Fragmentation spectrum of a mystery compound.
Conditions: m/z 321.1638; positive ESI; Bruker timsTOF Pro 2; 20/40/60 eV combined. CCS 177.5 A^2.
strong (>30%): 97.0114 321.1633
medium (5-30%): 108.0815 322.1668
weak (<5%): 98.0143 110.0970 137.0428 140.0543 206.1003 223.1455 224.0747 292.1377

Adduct [M+H]+ -> M = 321.1638 - 1.0073 = 320.1565 Da
Taking C17H24N2O2S from the 36 candidates at 10 ppm (+2.1 ppm error, RDBE 7).
Top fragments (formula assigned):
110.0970 C7H12N+, loss of C10H13NO2S
108.0815 C7H10N+, loss of C10H15NO2S
97.0114 C5H5S+, loss of C12H20N2O2
Putative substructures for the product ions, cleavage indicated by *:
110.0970 *C1CC12CCNCC2
108.0815 *C1CC12CCNCC2
97.0114 *Cc1ccsc1
Annotation: C=CCOCC(=O)N(Cc1ccsc1)C1CC12CCNCC2, C17H24N2O2S
